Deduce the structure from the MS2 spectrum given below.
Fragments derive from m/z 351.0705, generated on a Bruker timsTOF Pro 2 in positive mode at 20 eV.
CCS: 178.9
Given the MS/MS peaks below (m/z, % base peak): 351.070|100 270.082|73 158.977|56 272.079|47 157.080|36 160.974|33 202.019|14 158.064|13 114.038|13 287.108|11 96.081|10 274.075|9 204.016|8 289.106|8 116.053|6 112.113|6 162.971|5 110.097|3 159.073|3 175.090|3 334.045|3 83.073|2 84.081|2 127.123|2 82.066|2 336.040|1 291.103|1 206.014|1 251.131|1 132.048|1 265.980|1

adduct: [M+H]+
neutral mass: 350.0623
precursor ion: C14H21Cl2N2O2S+
fragments: 158.977 C7H5Cl2+, 158.064 C7H12NOS+, 157.080 C7H13N2S+
formula: C14H20Cl2N2O2S
rdbe: 5
groups: primary amine, sulfonamide, benzene ring, piperidine, aryl chloride
smiles: CC(N)C1CCCN(S(=O)(=O)Cc2ccc(Cl)c(Cl)c2)C1
